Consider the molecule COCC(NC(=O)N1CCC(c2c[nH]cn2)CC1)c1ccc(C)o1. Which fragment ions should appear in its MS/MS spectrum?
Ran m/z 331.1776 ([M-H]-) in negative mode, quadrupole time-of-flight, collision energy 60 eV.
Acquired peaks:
# s, over 30%
93.0460 [C5H5N2-], 148.0878 [C8H10N3-], 150.1035 [C8H12N3-]
# m, 5 to 30%
106.0536 [C6H6N2-]
# w, up to 5%
119.0610 [C7H7N2-]
Collision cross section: 192.8
